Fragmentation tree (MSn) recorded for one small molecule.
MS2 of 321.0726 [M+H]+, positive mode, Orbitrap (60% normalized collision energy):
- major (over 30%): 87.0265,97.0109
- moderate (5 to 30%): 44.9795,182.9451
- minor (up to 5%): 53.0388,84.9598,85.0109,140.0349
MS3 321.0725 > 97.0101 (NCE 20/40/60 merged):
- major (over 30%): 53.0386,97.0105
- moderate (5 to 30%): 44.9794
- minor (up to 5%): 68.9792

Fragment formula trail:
C15H17N2O2S2+ -(C10H12N2O2S)-> C5H5S+
What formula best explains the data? C15H16N2O2S2. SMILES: O=C(NCc1cccs1)c1cccnc1OC1CCSC1.
